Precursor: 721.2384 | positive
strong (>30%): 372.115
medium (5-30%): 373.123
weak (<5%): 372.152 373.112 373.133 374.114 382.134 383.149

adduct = [2M+Na]+
formula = C17H17F2N3O3
instrument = Bruker timsTOF Pro 2
collision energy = 20 eV
